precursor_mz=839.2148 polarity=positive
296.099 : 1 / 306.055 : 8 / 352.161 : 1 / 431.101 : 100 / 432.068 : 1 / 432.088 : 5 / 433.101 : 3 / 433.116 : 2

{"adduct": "[2M+Na]+", "formula": "C22H17FN2O5", "instrument": "Bruker timsTOF Pro 2", "collision_energy": "20/40/60 eV combined", "ccs": "278.5"}
